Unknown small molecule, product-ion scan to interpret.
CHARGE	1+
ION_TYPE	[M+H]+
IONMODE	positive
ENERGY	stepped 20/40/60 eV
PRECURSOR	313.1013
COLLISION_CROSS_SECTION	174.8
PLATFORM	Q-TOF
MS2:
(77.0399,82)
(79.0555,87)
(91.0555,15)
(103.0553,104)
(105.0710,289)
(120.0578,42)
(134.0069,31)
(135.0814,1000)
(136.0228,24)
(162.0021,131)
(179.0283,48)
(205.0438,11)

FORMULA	C17H16N2O2S
SMILES	COc1ccccc1C(C)NC(=O)c1ccc2ncsc2c1
NAME	N-[1-(2-methoxyphenyl)ethyl]-1,3-benzothiazole-6-carboxamide
